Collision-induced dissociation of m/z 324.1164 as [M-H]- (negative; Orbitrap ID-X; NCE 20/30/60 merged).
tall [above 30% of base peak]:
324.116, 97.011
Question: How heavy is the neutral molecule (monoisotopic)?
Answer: 325.1249
Question: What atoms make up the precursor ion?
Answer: C18H18N3OS-
Question: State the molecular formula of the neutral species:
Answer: C18H19N3OS
Question: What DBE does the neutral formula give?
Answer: 11
Question: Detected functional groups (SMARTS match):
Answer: amide; benzene ring; thiophene; imidazole
Question: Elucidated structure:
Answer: O=C(Cc1cccs1)NCCCn1ccnc1-c1ccccc1
